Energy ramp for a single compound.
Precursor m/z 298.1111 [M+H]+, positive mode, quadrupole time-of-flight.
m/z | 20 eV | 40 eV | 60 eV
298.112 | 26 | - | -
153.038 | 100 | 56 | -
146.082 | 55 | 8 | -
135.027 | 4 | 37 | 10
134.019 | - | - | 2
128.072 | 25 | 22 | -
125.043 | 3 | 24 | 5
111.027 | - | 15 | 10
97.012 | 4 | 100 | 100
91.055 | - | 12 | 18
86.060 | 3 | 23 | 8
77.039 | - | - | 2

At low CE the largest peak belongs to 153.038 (C8H9OS+); by high CE, 97.012 (C5H5S+) is largest.
Question: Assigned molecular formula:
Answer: C14H19NO4S
Question: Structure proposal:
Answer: O=C(O)CC1CN(C(=O)CCCc2cccs2)CCO1
Question: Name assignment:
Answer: 2-{4-[4-(thiophen-2-yl)butanoyl]morpholin-2-yl}acetic acid
